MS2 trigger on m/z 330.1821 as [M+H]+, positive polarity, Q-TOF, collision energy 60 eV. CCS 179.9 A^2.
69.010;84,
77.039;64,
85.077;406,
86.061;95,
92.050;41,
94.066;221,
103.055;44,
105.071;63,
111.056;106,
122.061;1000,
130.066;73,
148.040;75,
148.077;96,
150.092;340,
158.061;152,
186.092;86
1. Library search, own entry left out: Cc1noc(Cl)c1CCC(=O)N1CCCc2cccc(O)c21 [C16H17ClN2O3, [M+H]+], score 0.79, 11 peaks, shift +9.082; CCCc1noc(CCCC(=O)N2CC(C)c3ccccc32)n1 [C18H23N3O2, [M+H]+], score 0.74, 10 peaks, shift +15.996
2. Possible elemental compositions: C16H28NO4P (-2.3 ppm), C18H23N3O3 (+2.7 ppm), C17H28ClNO3 (-2.9 ppm), C12H24N7O2P (+5.8 ppm), C11H20FN9O2 (+7.4 ppm); 35 CHNOPSFCl formulas within 10 ppm
3. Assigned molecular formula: C18H23N3O3
4. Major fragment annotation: 150.092 C9H12NO+, 122.061 C7H8NO+, 85.077 C4H9N2+
5. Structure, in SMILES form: CCCc1noc(CCCC(=O)N2CCCc3cccc(O)c32)n1
